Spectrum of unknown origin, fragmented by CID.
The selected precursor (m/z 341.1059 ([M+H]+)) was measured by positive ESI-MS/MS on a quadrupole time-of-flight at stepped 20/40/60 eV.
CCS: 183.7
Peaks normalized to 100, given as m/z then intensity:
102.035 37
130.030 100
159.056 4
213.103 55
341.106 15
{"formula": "C19H17ClN2O2", "smiles": "c1c(C#N)cccc1C(=O)N1CCC(Oc2ccccc2Cl)CC1"}
